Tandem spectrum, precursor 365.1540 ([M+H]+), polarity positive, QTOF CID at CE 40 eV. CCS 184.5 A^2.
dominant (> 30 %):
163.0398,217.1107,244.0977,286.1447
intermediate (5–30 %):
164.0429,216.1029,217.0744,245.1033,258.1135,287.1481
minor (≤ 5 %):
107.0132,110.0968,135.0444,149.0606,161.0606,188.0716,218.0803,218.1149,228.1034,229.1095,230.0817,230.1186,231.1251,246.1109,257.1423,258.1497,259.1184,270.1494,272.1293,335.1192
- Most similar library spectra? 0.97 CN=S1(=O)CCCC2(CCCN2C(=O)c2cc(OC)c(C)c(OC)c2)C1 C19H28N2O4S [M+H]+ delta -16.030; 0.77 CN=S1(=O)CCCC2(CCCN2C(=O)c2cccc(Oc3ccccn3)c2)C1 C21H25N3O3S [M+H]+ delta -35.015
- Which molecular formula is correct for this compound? C18H24N2O4S
- Key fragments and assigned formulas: 286.1447 C17H20NO3+, 258.1135 C15H16NO3+, 244.0977 C14H14NO3+, 217.1107 C13H15NO2+, 163.0398 C9H7O3+
- How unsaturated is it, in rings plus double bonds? 8
- Output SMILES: CN=S1(=O)CCCC2(CCCN2C(=O)c2ccc3c(c2)OCCO3)C1
